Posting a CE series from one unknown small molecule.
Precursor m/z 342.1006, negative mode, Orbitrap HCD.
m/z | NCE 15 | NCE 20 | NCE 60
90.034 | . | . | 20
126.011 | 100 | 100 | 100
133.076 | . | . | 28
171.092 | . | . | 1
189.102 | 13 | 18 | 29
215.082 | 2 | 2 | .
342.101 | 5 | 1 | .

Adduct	[M-H]-
Fragments	126.011 C6H5ClN-
Formula	C18H18ClN3O2
Smiles	O=C(Nc1cccc(N2CCCCC2=O)c1)Nc1ccccc1Cl
